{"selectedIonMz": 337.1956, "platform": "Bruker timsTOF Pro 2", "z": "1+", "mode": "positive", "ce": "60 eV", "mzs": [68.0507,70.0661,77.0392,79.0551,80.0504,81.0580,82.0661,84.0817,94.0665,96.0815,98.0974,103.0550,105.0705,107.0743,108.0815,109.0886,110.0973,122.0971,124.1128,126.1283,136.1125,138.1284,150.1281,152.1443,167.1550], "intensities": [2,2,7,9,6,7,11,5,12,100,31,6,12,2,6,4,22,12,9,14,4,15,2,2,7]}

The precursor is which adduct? [M+H]+. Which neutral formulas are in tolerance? C26H24 (+1.6 ppm), C18H28N2O2S (+3.5 ppm), C15H26F2N2O4 (+6.7 ppm), C15H24N6O3 (-7.9 ppm); 29 CHNOPSFCl formulas within 10 ppm. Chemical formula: C18H28N2O2S. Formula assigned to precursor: C18H29N2O2S+. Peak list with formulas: 138.1284 C9H16N+; 126.1283 C8H16N+; 122.0971 C8H12N+; 110.0973 C7H12N+; 105.0705 C8H9+; 98.0974 C6H12N+; 96.0815 C6H10N+; 94.0665 C6H8N+. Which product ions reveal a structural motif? 77.0392 = phenyl. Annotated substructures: tertiary amine; sulfonamide; benzene ring; piperidine; pyrrolidine. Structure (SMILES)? C1CC(C2CCN(S(=O)(=O)c3ccccc3CC)C2)CCN1C.
